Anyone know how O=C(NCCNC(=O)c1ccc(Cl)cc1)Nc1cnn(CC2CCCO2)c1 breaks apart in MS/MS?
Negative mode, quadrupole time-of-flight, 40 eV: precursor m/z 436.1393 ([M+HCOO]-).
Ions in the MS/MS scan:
85.0407(58) "C3H5N2O-"|111.0009(79) "C6H4Cl-"|197.0488(999) "C9H10ClN2O-"
Ion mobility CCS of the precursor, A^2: 211.1
